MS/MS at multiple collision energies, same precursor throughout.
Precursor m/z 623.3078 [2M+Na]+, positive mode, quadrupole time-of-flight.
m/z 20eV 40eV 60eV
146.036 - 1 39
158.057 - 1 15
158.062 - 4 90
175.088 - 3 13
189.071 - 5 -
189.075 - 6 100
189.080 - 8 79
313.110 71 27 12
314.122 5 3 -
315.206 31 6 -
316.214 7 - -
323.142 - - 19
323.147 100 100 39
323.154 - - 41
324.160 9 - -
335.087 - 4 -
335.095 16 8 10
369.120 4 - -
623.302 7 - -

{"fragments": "323.147 C16H20N4NaO2+, 175.088 C10H11N2O+, 158.062 C10H8NO+", "formula": "C16H20N4O2", "smiles": "COc1ncccc1C(=O)N1CCCC(c2cc(C)[nH]n2)C1"}
